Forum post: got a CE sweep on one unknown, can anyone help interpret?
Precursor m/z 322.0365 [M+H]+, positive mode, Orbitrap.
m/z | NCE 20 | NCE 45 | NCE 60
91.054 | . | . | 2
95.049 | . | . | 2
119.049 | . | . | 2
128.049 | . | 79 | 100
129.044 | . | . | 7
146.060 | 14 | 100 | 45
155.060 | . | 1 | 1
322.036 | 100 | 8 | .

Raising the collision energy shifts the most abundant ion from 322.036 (C13H7F3N5S+) to 128.049 (C9H6N+).
{"formula": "C13H6F3N5S", "smiles": "FC(F)(F)c1nnc2sc(-c3ccc4ccccc4n3)nn12"}
